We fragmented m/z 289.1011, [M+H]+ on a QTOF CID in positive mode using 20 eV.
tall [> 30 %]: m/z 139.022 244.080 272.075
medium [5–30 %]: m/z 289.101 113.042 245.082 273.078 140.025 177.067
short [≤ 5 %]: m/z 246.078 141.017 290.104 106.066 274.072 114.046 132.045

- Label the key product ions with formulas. 272.075 C15H14NO2S+; 244.080 C14H14NOS+; 177.067 C9H9N2O2+; 139.022 C7H7OS+; 113.042 C6H9S+
- Ion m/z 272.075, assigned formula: C15H14NO2S+
- Molecular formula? C15H16N2O2S
- Rings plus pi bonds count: 9
- Which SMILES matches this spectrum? c1(C)sc(C)cc1C(=O)Nc1ccc(CC(N)=O)cc1
